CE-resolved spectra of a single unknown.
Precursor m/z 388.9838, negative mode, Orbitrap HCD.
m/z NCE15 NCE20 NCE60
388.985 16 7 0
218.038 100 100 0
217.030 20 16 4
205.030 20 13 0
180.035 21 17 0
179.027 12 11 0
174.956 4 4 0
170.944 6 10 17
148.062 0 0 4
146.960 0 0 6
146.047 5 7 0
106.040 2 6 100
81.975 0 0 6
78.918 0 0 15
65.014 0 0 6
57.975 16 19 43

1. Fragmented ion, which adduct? [M-H]-
2. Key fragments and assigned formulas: 78.918 Br-
3. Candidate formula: C14H11BrN6OS
4. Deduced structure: Cc1cc(-c2nnc3sc(COc4ccc(Br)cc4)nn23)n[nH]1
5. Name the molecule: 6-[(4-bromophenoxy)methyl]-3-(3-methyl-1H-pyrazol-5-yl)[1,2,4]triazolo[3,4-b][1,3,4]thiadiazole
